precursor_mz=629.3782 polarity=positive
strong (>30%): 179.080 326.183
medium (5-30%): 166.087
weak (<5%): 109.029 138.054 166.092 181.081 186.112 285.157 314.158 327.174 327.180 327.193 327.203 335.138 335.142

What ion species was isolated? [2M+Na]+. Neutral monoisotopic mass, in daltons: 303.1947. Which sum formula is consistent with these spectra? C17H25N3O2. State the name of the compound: N,N-diethyl-2-[(3-phenylpyrrolidine-1-carbonyl)amino]acetamide. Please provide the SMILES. CCN(CC)C(=O)CNC(=O)N1CCC(c2ccccc2)C1. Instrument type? Bruker timsTOF Pro 2. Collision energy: 60 eV. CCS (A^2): 256.0.
